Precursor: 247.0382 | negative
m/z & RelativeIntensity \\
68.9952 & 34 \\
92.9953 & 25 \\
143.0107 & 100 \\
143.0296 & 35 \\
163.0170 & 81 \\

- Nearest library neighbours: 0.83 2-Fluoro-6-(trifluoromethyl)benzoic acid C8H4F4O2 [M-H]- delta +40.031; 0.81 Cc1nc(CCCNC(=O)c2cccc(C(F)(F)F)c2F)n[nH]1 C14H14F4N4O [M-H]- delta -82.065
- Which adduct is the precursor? [M-H]-
- Monoisotopic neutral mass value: 248.0460
- Molecular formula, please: C11H8F4O2
- For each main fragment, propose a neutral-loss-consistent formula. 163.0170 C7H3F4-; 143.0296 C10H4F-; 143.0107 C7H2F3-; 68.9952 CF3-
- Neutral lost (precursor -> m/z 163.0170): C4H4O2
- SMILES: O=C(O)C1(c2cc(F)cc(C(F)(F)F)c2)CC1
- Instrument: Orbitrap ID-X
- Collision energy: NCE 60%
